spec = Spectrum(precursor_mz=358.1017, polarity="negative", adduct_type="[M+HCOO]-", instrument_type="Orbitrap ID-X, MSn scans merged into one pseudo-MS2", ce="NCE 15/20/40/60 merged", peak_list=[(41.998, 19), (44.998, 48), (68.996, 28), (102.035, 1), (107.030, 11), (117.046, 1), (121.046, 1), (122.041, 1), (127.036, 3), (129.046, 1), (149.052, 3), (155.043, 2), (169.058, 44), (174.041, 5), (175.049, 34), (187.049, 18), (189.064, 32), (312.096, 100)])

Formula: C14H14F3N3O2
Smiles: O=C(Cn1nc(C(F)(F)F)cc1C1CC1)NCc1ccco1
